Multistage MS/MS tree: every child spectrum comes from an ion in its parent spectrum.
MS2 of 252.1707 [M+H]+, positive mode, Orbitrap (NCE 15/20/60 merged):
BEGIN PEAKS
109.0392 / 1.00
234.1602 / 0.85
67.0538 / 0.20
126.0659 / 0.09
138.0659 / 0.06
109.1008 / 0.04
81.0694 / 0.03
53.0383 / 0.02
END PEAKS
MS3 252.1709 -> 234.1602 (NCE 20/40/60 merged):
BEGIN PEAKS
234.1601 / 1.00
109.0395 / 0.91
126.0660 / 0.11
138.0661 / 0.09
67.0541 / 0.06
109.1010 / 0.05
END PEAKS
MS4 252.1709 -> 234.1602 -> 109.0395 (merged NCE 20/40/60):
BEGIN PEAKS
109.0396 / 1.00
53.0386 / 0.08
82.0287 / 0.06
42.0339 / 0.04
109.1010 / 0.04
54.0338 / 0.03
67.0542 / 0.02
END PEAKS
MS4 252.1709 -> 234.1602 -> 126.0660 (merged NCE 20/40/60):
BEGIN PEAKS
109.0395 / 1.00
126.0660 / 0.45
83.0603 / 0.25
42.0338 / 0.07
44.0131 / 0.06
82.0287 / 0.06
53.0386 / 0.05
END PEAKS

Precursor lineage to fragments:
C13H22N3O2+ -(H2O)-> C13H20N3O+ -(C8H15N)-> C5H5N2O+
C13H22N3O2+ -(H2O)-> C13H20N3O+ -(C8H12)-> C5H8N3O+
FORMULA: C13H21N3O2
NAME: N-[(1-hydroxycycloheptyl)methyl]-1-methyl-1H-pyrazole-4-carboxamide
SMILES: Cn1cc(C(=O)NCC2(O)CCCCCC2)cn1
